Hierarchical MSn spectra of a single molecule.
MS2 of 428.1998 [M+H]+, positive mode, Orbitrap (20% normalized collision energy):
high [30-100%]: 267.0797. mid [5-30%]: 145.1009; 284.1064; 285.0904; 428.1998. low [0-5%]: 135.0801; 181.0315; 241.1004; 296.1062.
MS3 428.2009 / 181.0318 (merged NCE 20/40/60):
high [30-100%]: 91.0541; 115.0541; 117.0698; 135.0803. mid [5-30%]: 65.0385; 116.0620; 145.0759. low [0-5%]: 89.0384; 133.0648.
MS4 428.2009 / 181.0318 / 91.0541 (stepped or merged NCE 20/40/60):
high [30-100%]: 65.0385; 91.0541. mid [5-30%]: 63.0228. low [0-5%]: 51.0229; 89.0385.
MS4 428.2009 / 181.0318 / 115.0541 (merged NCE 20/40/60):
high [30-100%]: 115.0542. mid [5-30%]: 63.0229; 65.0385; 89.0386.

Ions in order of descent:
C23H30N3O3S+, minus C14H21N3O gives C9H9O2S+, minus C2H2O2S gives C7H7+
C23H30N3O3S+, minus C14H21N3O gives C9H9O2S+, minus H2O2S gives C9H7+
Formula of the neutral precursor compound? C23H29N3O3S
Please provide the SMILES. CN(C)S(=O)(=O)c1cccc2c1CCN(C(=O)NCC1(Cc3ccccc3)CC1)C2
